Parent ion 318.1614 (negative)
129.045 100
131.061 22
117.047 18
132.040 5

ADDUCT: [M-H]-
NEUTRAL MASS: 319.1685
FORMULA: C20H21N3O
SMILES: C1CCc2ccccc2C1(C)NC(=O)Cc1c[nH]c2ncccc12
INSTRUMENT: Bruker timsTOF Pro 2
COLLISION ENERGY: 60 eV
CCS: 177.8
